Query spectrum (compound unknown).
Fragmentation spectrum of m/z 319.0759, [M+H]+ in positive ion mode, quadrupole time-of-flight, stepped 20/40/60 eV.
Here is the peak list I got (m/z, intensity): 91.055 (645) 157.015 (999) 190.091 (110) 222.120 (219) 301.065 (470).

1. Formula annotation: C15H14N2O4S
2. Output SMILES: C(NC(=O)C1COc2ccccc21)c1nc(C)c(C(=O)O)s1
3. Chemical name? 2-{[(2,3-dihydro-1-benzofuran-3-yl)formamido]methyl}-4-methyl-1,3-thiazole-5-carboxylic acid
